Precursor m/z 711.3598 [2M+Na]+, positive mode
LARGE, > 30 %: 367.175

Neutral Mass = 344.1848
Formula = C18H24N4O3
Rdbe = 9
Groups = amide, methoxy, tertiary amine, benzene ring, pyrrolidine, pyrazole
Smiles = COc1ccc(Cn2ccc(NC(=O)C3CC(OC)CN3C)n2)cc1
Instrument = Bruker timsTOF Pro 2
Collision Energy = 20/40/60 eV combined
Ccs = 260.9
